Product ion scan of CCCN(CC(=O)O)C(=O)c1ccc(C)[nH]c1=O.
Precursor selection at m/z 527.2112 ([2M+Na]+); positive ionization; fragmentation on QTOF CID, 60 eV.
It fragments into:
(136.038, 5)
(139.988, 6)
(158.021, 76)
(176.032, 100)
